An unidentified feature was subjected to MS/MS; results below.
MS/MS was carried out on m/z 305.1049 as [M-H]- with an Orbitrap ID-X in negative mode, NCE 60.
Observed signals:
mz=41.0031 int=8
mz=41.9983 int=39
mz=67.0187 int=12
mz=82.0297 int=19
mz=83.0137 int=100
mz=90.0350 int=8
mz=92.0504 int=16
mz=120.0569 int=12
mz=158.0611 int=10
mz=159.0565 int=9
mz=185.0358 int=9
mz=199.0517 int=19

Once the [M-H]- adduct is accounted for, M = 305.1049 + 1.0073 = 306.1122 Da.
Exam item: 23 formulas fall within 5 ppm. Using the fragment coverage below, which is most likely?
C8H16FN8O2P +1.3 ppm, 100%
C17H14N4O2 +1.6 ppm, 100%
C14H15FN4O3 -2.1 ppm, 100%
C9H18N6O4S +3.8 ppm, 97%
C15H19N2O3P -3.8 ppm, 95%
Coverage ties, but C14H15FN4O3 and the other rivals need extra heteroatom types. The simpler C17H14N4O2 is right (+1.6 ppm; RDBE 13).
Explained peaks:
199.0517 C11H7N2O2-, loss of C6H6N2
185.0358 C10H5N2O2-, loss of C7H8N2
158.0611 C10H8NO-, loss of C7H5N3O
120.0569 C6H6N3-, loss of C11H7NO2
82.0297 C4H4NO-, loss of C13H9N3O
67.0187 C4H3O-, loss of C13H10N4O
41.9983 CNO-, loss of C16H13N3O; cyanate
Rough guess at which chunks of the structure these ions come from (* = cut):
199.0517 *NC(=O)c1c(-c2ccccc2)noc1C
185.0358 *NC(=O)c1c(-c2ccccc2)noc1*
158.0611 *c1c(-c2ccccc2)noc1C
120.0569 *NN=Cc1ccncc1
Compound: Cc1onc(-c2ccccc2)c1C(=O)NN=Cc1ccncc1; Formula: C17H14N4O2
